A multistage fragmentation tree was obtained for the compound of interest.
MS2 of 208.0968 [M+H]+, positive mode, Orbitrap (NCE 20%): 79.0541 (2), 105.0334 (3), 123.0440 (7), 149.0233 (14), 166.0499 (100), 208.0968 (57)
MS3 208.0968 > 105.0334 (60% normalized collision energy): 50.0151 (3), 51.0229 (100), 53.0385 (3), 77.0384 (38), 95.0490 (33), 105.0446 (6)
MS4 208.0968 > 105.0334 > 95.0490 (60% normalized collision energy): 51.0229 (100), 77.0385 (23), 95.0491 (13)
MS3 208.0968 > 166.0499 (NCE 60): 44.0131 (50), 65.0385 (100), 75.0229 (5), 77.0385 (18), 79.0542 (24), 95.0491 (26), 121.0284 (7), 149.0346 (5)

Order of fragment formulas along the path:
C11H14NO3+ -(C4H9NO2)-> C7H5O+
C11H14NO3+ -(C3H6)-> C8H8NO3+
FORMULA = C11H13NO3
SMILES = CC(C)NC(=O)c1ccc(C(=O)O)cc1
NAME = N-Isopropylterephthalamic acid
